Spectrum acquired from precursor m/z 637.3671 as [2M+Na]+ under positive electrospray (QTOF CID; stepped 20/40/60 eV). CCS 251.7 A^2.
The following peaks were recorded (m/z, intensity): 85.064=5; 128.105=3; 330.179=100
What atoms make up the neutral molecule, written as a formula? C16H25N3O3
Can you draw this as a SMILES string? COC1CC(CN(C)C(=O)c2coc(CC3CC3)n2)N(C)C1
